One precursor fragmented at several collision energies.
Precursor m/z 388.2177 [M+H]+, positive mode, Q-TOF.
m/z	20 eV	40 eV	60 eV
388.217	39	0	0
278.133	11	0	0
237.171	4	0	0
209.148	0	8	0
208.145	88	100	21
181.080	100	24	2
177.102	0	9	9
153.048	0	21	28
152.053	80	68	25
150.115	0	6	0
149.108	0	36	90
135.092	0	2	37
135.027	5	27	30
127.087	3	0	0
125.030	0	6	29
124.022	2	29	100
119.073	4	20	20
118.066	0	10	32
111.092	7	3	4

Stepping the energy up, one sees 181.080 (C9H13N2S+) lose its lead to 124.022 (C6H6NS+).
{"fragments": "278.133 C14H20N3OS+; 208.145 C11H18N3O+; 181.080 C9H13N2S+; 153.048 C7H9N2S+; 152.053 C8H10NS+; 149.108 C9H13N2+; 135.092 C8H11N2+; 135.027 C8H7S+", "formula": "C20H29N5OS", "smiles": "c1(C2CCC2)ncc(CNCC2CC(=O)N(C)C2c2c(C)nn(C)c2C)s1"}
